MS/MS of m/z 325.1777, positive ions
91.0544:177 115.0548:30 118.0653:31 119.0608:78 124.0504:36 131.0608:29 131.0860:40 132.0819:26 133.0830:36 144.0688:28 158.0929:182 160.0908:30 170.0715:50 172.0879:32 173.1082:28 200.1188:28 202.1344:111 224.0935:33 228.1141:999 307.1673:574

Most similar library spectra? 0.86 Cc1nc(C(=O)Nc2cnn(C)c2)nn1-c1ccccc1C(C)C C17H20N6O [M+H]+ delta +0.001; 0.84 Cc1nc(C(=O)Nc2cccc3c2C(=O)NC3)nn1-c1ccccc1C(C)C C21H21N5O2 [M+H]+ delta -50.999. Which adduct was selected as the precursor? [M+H]+. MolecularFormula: C17H20N6O. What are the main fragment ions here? 307.1673 C17H19N6+; 228.1141 C13H14N3O+; 91.0544 C7H7+. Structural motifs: amide, benzene ring, pyrazole. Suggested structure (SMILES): Cc1nc(C(=O)Nc2ccn(C)n2)nn1-c1ccccc1C(C)C. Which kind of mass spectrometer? Bruker timsTOF Pro 2. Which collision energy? 40 eV. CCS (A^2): 184.5.
